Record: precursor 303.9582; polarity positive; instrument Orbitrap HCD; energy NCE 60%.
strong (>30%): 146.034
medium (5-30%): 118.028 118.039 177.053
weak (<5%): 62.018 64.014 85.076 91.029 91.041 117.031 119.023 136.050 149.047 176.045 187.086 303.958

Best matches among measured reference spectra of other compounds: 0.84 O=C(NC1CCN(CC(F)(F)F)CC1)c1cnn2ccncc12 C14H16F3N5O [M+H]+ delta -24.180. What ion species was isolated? [M+H]+. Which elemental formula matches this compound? C8H6IN3O2. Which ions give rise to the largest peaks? 177.053 C8H7N3O2+; 176.045 C8H6N3O2+; 146.034 C7H4N3O+; 118.039 C6H4N3+. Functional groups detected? ester; methoxy; pyridine; pyrazole. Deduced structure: c1(I)[nH]nc2ncc(C(=O)OC)cc12. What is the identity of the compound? METHYL 3-IODO-1H-PYRAZOLO[3,4-B]PYRIDINE-5-CARBOXYLATE.
